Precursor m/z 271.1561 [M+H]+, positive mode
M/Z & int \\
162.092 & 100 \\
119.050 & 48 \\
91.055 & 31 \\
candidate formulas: C15H18N4O (+2.8 ppm), C11H23FO6 (+3.5 ppm), C7H22N6O3S (+5.2 ppm), C10H24FN2O3P (-7.5 ppm); 16 CHNOPSFCl formulas within 10 ppm
formula: C15H18N4O
precursor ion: C15H19N4O+
groups: amide; benzene ring
smiles: Cc1ccc(C(=O)NCCn2cnnc2C2CC2)cc1
instrument: Bruker timsTOF Pro 2
collision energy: stepped 20/40/60 eV
ccs: 165.5
